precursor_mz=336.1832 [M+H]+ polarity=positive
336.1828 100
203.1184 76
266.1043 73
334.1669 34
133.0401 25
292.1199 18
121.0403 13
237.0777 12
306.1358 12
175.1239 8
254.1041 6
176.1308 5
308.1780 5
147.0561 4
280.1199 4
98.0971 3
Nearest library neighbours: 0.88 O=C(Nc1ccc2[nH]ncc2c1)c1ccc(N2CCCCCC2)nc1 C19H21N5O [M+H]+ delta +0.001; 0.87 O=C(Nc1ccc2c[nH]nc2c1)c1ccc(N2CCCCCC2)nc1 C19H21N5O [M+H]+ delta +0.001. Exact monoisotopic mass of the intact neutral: 335.1746. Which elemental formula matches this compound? C19H21N5O. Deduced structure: CC1CCN(c2ccc(C(=O)Nc3ccc4[nH]ncc4c3)cn2)CC1. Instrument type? Bruker timsTOF Pro 2. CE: 40 eV. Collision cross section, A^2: 191.5.
